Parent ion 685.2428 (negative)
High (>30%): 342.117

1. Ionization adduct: [2M-H]-
2. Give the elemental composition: C19H21NO3S
3. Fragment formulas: 342.117 C19H20NO3S-
4. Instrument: Bruker timsTOF Pro 2
5. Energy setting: 20 eV
6. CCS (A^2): 253.9
